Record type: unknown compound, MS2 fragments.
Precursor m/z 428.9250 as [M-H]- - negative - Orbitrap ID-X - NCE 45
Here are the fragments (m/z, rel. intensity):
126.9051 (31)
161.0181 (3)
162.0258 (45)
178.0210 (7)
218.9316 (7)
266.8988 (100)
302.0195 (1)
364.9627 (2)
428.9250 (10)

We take [M-H]-, so the intact neutral weighs 428.9250 + 1.0073 = 429.9323 Da.
Elemental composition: C14H11IN2O2S2, +3.7 ppm, RDBE 10.
Main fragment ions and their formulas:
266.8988 C6H4IO2S-, loss of C8H6N2S
162.0258 C8H6N2S-, loss of C6H4IO2S
126.9051 I-, loss of C14H10N2O2S2; iodide
Product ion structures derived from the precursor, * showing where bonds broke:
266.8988 *S(=O)(=O)c1ccc(I)cc1
162.0258 *Nc1nc2c(C)cccc2s1
Structure: Cc1cccc2sc(NS(=O)(=O)c3ccc(I)cc3)nc12 (C14H11IN2O2S2).
Closely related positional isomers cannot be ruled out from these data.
